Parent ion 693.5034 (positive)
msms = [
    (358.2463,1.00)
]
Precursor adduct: [2M+Na]+. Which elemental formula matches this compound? C19H33N3O2. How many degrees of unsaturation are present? 5. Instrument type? Bruker timsTOF Pro 2. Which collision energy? 20 eV. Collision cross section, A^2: 285.3.
